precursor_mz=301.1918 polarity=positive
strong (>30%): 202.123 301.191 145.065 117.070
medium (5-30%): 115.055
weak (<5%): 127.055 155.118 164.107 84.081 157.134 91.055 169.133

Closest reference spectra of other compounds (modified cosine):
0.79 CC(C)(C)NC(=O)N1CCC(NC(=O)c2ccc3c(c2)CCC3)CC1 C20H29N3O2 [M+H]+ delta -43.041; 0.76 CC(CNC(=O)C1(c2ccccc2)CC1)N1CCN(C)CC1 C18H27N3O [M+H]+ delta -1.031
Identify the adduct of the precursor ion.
[M+H]+
Formulas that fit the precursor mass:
C18H24N2O2 (+2.5 ppm), C13H24F4N2O (+6.8 ppm), C15H28N2O2S (-8.7 ppm); 17 CHNOPSFCl formulas within 10 ppm
So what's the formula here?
C18H24N2O2
Product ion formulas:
202.123 C13H16NO+, 145.065 C10H9O+, 117.070 C9H9+
Structure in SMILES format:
C#CCOc1ccccc1CN(C)C(C)C(=O)N1CCCC1
MS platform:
Bruker timsTOF Pro 2
Collision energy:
20 eV
Collision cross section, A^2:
170.0
